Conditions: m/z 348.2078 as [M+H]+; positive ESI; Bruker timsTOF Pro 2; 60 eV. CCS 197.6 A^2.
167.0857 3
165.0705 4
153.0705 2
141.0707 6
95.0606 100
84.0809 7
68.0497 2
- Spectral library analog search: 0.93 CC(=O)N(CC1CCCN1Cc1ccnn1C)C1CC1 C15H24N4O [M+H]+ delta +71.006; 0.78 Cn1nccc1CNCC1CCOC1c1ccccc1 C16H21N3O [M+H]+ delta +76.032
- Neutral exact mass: 347.1998
- Candidate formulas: C22H25N3O (+2.2 ppm), C17H25F4N3 (+5.9 ppm), C11H25N9O4 (-7.0 ppm); 26 CHNOPSFCl formulas within 10 ppm
- What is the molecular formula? C22H25N3O
- Peak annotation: 165.0705 C13H9+, 141.0707 C11H9+, 95.0606 C5H7N2+, 84.0809 C5H10N+
- Are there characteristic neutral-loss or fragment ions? 84.0809 = tetrahydropyridinium (piperidine type)
- So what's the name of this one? 3-(1-methyl-1H-pyrazol-4-yl)-1-[4-(naphthalen-1-yl)piperidin-1-yl]propan-1-one
- Resolved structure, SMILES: Cn1cc(CCC(=O)N2CCC(c3cccc4ccccc34)CC2)cn1
